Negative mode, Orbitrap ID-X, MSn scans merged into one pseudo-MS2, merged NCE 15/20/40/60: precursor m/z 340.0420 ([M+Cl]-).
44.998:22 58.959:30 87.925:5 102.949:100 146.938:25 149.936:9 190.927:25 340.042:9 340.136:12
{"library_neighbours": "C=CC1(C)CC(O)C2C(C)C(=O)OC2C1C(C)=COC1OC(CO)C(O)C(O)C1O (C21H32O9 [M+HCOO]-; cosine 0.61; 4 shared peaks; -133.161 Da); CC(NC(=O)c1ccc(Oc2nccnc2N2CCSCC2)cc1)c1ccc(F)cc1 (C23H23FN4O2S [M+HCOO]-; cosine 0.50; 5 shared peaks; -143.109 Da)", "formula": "C15H15NO4S", "fragments": "44.998 CHO2-", "smiles": "Cc1ccsc1C(O)CNC(=O)c1ccc2c(c1)OCO2"}
